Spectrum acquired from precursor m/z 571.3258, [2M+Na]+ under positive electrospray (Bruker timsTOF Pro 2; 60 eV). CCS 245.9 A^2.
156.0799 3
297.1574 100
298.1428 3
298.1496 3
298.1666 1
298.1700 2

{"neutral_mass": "274.1681", "formula": "C16H22N2O2", "name": "3-(1-cyclopropyl-2-methoxyethyl)-1-(2,3-dihydro-1H-inden-2-yl)urea", "smiles": "COCC(NC(=O)NC1Cc2ccccc2C1)C1CC1"}
